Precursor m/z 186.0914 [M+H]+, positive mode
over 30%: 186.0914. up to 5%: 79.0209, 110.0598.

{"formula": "C12H11NO", "class": "Organoheterocyclic compounds > Pyridines and derivatives > Hydropyridines", "name": "Pirfenidone", "smiles": "Cc1ccc(=O)n(-c2ccccc2)c1", "instrument": "Orbitrap ID-X", "collision_energy": "NCE 20%"}
